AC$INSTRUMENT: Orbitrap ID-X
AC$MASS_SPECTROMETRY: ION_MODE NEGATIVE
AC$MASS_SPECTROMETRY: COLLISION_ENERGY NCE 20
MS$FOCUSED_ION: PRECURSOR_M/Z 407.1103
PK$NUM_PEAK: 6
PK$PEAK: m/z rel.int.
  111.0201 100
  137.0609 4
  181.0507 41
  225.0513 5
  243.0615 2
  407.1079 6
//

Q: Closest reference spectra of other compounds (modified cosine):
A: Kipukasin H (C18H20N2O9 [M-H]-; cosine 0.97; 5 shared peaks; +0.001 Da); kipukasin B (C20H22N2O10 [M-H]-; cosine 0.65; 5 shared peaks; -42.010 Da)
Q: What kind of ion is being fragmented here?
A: [M-H]-
Q: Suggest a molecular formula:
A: C18H20N2O9
Q: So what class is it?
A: Nucleosides, nucleotides, and analogues / Pyrimidine nucleosides
Q: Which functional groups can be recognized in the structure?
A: ester; phenol; alcohol; methoxy; benzene ring; pyrimidine
Q: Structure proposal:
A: COc1cc(O)cc(C)c1C(=O)OC1C(CO)OC(n2ccc(=O)[nH]c2=O)C1O
Q: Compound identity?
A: Kipukasin I
Q: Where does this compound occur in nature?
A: Aspergillus versicolor
